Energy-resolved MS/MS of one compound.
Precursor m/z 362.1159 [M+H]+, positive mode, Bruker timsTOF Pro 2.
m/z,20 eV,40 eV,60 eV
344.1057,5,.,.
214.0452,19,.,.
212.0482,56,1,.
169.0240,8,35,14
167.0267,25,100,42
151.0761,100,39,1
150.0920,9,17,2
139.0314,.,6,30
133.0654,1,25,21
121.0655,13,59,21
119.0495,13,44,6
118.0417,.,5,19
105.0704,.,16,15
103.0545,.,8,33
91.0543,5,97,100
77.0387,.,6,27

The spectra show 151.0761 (C9H11O2+) as the strongest signal at low energy, with 91.0543 (C7H7+) taking its place at high energy.
Proposed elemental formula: C19H20ClNO4
So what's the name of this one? 2-(5-chloro-2,3-dihydro-1-benzofuran-7-yl)-N-[2-hydroxy-1-(2-methoxyphenyl)ethyl]acetamide
Deduced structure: COc1ccccc1C(CO)NC(=O)Cc1cc(Cl)cc2c1OCC2
